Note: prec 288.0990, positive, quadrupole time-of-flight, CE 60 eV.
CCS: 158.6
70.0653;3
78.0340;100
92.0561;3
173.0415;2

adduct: [M+H]+
formula: C14H13N3O4
fragments: 78.0340 C5H4N+, 70.0653 C4H8N+
smiles: c1(C(=O)N2CCCC2C(=O)O)cnc2ccccn2c1=O
